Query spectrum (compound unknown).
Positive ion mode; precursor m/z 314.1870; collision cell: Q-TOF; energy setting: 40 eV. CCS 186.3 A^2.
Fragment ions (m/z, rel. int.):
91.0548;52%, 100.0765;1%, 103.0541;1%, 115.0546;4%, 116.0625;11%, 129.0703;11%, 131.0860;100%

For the [M+H]+ case the neutral comes to 314.1870 - 1.0073 = 313.1797 Da.
Formula: C18H23N3O2, +2.2 ppm, RDBE 9 (one of 25 candidates at 10 ppm).
MS2 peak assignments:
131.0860 C10H11+, loss of C8H13N3O2
129.0703 C10H9+, loss of C8H15N3O2
116.0625 C9H8+, loss of C9H16N3O2
115.0546 C9H7+, loss of C9H17N3O2
91.0548 C7H7+, loss of C11H17N3O2; benzyl/tropylium
Fragment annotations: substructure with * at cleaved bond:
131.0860 *CC(C)=Cc1ccccc1
129.0703 *CC(C)=Cc1ccccc1
116.0625 *C(C)=Cc1ccccc1
115.0546 *C(C)=Cc1ccccc1
The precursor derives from rac-(2R,6R)-2-methyl-6-(5-methyl-1,3,4-oxadiazol-2-yl)-4-(2-methyl-3-phenylprop-2-en-1-yl)morpholine (C18H23N3O2), SMILES C(=C(C)CN1CC(C)OC(c2nnc(C)o2)C1)c1ccccc1.
